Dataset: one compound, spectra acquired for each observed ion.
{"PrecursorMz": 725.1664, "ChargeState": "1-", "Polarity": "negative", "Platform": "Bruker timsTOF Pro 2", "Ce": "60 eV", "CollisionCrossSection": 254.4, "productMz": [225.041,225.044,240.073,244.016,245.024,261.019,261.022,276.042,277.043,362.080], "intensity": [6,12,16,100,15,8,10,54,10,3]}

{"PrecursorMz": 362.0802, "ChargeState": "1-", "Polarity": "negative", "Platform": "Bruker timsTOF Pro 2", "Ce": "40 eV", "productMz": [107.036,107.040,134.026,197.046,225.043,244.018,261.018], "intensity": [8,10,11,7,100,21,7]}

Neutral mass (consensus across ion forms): 363.0868 from 725.1664 as [2M-H]-, 363.0875 from 362.0802 as [M-H]-
Which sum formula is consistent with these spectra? C18H18ClNO5. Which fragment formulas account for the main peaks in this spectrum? from the [M-H]- precursor, 244.018 C13H7ClNO2-, 225.043 C13H7NO3-, 134.026 C7H4NO2-. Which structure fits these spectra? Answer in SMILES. COc1cccc(Cl)c1C(=O)Nc1ccc(OCCCC(=O)O)cc1. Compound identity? 4-[4-(2-chloro-6-methoxybenzamido)phenoxy]butanoic acid.
